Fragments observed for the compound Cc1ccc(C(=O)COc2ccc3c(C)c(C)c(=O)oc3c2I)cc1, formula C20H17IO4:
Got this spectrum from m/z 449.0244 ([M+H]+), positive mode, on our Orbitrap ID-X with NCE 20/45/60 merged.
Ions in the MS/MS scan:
79.0541 12
105.0697 100
119.0489 24
162.0674 11
287.9640 16
315.9584 15
316.9665 10
449.0242 30
